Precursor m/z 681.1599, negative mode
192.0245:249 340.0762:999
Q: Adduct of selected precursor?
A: [2M-H]-
Q: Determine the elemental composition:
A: C17H15N3O3S
Q: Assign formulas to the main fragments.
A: 340.0762 C17H14N3O3S-, 192.0245 C8H6N3OS-
Q: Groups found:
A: carboxylic acid; amide; benzene ring; thiophene; pyrazole
Q: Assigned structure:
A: O=C(NCC(C(=O)O)c1ccccc1)c1cc(-c2cccs2)[nH]n1
Q: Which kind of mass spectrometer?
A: Bruker timsTOF Pro 2
Q: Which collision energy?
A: 20 eV
Q: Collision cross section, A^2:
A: 261.0
